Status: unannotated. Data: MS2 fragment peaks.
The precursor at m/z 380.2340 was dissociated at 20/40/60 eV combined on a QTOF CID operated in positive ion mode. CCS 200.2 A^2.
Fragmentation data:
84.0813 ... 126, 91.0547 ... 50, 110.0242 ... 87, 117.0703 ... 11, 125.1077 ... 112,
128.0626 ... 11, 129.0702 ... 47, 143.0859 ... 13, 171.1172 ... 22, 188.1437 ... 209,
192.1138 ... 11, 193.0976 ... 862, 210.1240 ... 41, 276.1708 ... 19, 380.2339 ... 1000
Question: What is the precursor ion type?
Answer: [M+H]+
Question: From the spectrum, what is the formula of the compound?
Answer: C23H29N3O2
Question: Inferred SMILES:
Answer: Cc1nc(C(C)(C)C)[nH]c(=O)c1C(=O)N1C2CCC1CC(c1ccccc1)C2
